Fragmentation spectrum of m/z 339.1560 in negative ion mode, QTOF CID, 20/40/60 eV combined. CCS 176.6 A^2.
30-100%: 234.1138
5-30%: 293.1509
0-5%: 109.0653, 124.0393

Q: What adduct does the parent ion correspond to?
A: [M+HCOO]-
Q: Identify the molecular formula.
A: C15H22N2O4
Q: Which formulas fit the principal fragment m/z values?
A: 293.1509 C15H21N2O4-; 234.1138 C13H16NO3-; 109.0653 C7H9O-
Q: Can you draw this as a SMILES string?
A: CC(C)c1ccoc1C(=O)N1CCCC(O)(CC(N)=O)C1
